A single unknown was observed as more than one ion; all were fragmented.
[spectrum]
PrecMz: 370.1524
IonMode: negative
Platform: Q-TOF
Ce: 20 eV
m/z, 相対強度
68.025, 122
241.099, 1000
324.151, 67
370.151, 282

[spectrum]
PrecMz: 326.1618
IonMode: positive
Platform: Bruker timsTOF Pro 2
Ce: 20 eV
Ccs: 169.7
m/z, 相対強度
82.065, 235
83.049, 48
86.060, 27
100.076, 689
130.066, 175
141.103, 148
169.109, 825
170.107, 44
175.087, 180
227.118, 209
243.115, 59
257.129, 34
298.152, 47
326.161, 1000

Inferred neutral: 325.1542 from 370.1524 as [M+HCOO]-; 325.1545 from 326.1618 as [M+H]+
1. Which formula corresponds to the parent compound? C17H19N5O2
2. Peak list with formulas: from the [M+H]+ precursor, 227.118 C14H15N2O+; 175.087 C10H11N2O+; 169.109 C7H13N4O+; 100.076 C5H10NO+; 82.065 C5H8N+
3. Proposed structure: N#Cc1ccc(CCC(=O)N2CCC(O)(Cn3ccnn3)C2)cc1
4. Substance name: 4-(3-{3-hydroxy-3-[(1H-1,2,3-triazol-1-yl)methyl]pyrrolidin-1-yl}-3-oxopropyl)benzonitrile
